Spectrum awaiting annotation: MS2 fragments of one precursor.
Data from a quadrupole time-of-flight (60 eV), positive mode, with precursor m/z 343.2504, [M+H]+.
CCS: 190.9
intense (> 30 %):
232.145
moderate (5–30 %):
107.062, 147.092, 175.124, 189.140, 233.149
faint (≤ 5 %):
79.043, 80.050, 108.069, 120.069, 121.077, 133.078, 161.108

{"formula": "C20H30N4O", "rdbe": "8", "smiles": "O=C(NCCC1CCN(c2ccncc2)CC1)N1CC2CCCC2C1", "name": "N-{2-[1-(pyridin-4-yl)piperidin-4-yl]ethyl}-octahydrocyclopenta[c]pyrrole-2-carboxamide"}
